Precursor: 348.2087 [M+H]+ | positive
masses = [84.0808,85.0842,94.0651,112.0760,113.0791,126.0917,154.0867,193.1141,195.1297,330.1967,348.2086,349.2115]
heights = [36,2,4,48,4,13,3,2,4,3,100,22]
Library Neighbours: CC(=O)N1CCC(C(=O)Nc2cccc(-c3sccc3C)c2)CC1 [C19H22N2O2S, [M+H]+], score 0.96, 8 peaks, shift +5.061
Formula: C19H26FN3O2
Precursor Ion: C19H27FN3O2+
Smiles: CC(=O)N1CCC(C(=O)Nc2cc(F)ccc2N2CCCCC2)CC1
Instrument: Bruker timsTOF Pro 2
Collision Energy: stepped 20/40/60 eV
Ccs: 177.5
